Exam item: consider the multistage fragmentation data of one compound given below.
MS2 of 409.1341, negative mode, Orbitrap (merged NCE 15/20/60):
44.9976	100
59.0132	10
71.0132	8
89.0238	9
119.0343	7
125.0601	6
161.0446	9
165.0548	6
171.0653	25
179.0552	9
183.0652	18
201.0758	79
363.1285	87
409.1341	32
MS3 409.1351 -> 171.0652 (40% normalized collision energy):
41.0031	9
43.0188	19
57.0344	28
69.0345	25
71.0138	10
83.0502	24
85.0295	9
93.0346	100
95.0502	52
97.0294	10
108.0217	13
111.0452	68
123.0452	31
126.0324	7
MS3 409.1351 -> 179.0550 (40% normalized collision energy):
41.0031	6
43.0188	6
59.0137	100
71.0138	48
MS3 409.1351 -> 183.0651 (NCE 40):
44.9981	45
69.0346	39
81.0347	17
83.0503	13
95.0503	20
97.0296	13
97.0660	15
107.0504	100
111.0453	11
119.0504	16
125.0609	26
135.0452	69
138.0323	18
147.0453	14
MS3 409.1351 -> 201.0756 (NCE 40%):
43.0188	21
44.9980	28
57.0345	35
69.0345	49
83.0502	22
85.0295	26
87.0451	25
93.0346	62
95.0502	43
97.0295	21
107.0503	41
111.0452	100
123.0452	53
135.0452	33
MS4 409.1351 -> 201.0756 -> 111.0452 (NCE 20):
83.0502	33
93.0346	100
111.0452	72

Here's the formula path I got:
C16H25O12- -(C8H14O8)-> C8H11O4-
C16H25O12- -(C10H14O6)-> C6H11O6-
C16H25O12- -(C7H14O8)-> C9H11O4-
C16H25O12- -(C7H12O7)-> C9H13O5- -(C3H6O3)-> C6H7O2-
adduct: [M+HCOO]-
formula: C15H24O10
smiles: OCC1OC(OC2OCCC3C(O)C4OC4(CO)C23)C(O)C(O)C1O
name: Dihydrocatalpol
